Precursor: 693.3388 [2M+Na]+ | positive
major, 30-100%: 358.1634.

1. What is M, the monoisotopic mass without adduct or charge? 335.1746
2. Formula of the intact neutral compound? C19H21N5O
3. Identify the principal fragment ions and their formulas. 358.1634 C19H21N5NaO+
4. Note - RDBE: 12
5. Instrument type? Bruker timsTOF Pro 2
6. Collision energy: 20/40/60 eV combined
7. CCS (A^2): 283.6
